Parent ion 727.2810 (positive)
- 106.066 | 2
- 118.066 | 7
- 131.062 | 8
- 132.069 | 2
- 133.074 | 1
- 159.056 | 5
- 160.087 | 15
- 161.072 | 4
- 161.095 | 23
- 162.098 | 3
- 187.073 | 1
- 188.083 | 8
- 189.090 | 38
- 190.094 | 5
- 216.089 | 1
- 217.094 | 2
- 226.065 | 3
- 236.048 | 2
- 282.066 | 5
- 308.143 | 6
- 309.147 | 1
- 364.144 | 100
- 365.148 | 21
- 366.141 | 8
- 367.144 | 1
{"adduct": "[2M+H]+", "neutral_mass": "363.1365", "formula": "C16H21N5O3S", "fragments": "118.066 C8H8N+", "smiles": "O=C(Cn1cnnn1)Nc1cccc(CS(=O)(=O)C2CCCCC2)c1", "instrument": "Bruker timsTOF Pro 2", "collision_energy": "20/40/60 eV combined", "ccs": "263.0"}
